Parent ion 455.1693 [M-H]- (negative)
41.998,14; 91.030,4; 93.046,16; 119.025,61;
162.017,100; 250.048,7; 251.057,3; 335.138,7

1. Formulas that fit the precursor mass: C24H23F3N4O2 (-1.6 ppm), C24H35Cl2O2P (+3.1 ppm), C13H28N8O8S (+3.3 ppm), C19H21FN10O3 (-3.6 ppm), C11H30F2N8O5S2 (+3.8 ppm); 123 CHNOPSFCl formulas within 5 ppm
2. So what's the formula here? C24H23F3N4O2
3. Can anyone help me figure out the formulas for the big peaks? 162.017 C6H3F3NO-; 119.025 C6H3N2O-; 93.046 C5H5N2-
4. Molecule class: Organoheterocyclic compounds > Piperidines > Benzylpiperidines
5. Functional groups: urea, benzene ring, pyridine, piperidine, trifluoromethyl
6. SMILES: O=C(Nc1cccnc1)N1CCC(Cc2cccc(Oc3ccc(C(F)(F)F)cn3)c2)CC1
7. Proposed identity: 1-Piperidinecarboxamide, N-3-pyridinyl-4-[3-[5-(trifluoromethyl)-2-pyridinyl]oxy]phenyl]methyl]-
8. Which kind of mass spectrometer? Orbitrap ID-X
9. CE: NCE 60%
